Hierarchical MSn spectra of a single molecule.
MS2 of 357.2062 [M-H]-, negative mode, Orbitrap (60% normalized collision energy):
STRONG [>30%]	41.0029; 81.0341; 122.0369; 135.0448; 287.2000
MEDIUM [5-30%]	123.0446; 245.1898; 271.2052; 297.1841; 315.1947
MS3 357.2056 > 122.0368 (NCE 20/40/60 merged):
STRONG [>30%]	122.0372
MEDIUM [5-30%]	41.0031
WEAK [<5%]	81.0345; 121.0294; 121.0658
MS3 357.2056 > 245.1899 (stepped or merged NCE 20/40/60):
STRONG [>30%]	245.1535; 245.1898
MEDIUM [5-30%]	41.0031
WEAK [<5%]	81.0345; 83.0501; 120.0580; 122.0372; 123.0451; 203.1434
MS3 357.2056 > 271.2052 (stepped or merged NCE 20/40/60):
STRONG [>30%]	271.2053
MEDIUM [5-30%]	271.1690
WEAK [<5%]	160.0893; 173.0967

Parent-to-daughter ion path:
C22H29O4- -(C15H23O2)-> C7H6O2-
From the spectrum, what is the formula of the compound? C22H30O4
Compound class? Benzenoids > Phenols > Benzenediols
Output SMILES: Oc1cc(O)cc(CCCCCCCCCCc2cc(O)cc(O)c2)c1
